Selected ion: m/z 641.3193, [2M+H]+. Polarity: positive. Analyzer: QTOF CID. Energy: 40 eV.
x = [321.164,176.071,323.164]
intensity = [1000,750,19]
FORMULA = C17H24N2O2S
FRAGMENTS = 176.071 C10H10NO2+
SMILES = CCC(=O)Nc1cccc(C(=O)N2CCSC(C(C)C)C2)c1
NAME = N-{3-[2-(propan-2-yl)thiomorpholine-4-carbonyl]phenyl}propanamide
